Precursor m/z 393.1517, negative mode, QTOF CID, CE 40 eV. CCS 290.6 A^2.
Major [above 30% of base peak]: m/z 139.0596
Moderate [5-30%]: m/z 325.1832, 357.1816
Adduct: [M+Cl]-
Formula: C19H26N4OS
Smiles: CCCc1cc(C(=O)Nc2ccc(N3CCN(C)CC3)nc2)sc1C
